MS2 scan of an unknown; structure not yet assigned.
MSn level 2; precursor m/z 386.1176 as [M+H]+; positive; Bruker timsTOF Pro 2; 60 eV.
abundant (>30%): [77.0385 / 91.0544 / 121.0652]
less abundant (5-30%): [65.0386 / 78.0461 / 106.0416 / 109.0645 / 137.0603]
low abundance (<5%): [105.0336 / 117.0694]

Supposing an [M+H]+ ion, M works out to 386.1176 - 1.0073 = 385.1103 Da.
Formula: C19H19N3O4S, +1.8 ppm, RDBE 12 (one of 135 candidates at 10 ppm).
Major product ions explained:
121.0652 C8H9O+, loss of C11H11N3O3S
109.0645 C7H9O+, loss of C12H11N3O3S
105.0336 C7H5O+, loss of C12H15N3O3S
91.0544 C7H7+, loss of C12H13N3O4S; benzyl/tropylium
78.0461 C6H6+, loss of C13H14N3O4S
77.0385 C6H5+, loss of C13H15N3O4S; phenyl
Fragment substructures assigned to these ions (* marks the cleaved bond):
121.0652 *c1ccc(OC)cc1C
91.0544 *c1ccc(*)c(C)c1
Result: N-[5-(2,3-dihydro-1H-inden-5-yl)-1,3,4-oxadiazol-2-yl]-4-methoxy-2-methylbenzene-1-sulfonamide | C19H19N3O4S | COc1ccc(S(=O)(=O)Nc2nnc(-c3ccc4c(c3)CCC4)o2)c(C)c1
